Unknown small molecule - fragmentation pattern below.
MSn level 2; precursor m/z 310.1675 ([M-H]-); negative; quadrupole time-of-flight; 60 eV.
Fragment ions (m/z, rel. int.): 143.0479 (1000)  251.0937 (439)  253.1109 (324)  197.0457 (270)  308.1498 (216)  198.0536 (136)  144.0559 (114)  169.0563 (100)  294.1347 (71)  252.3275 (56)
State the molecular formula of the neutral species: C17H21N5O. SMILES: CN1CC2CN(C(=O)c3cccc(-c4ncn[nH]4)c3)CC2(C)C1.
